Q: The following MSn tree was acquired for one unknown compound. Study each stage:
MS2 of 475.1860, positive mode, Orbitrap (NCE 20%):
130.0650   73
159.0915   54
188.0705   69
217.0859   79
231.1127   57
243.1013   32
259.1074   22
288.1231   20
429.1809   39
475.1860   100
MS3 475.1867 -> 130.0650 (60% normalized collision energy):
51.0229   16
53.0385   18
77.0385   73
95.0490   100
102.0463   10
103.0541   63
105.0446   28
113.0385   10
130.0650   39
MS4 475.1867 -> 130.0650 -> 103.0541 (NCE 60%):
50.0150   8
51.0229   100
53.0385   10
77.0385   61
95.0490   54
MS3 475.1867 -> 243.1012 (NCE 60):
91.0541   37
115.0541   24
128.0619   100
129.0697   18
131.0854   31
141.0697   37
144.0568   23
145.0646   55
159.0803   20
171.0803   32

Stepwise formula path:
C27H27N2O6+ -(C18H19NO6)-> C9H8N+ -(CHN)-> C8H7+
C27H27N2O6+ -(C12H12N2O3)-> C15H15O3+
Question: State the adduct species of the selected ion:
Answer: [M+H]+
Question: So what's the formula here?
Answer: C27H26N2O6
Question: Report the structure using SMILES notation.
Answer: Cc1cc(OC(C)C(=O)NC(Cc2c[nH]c3ccccc23)C(=O)O)c2c3c(c(=O)oc2c1)CCC3
Question: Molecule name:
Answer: EiM07-17202
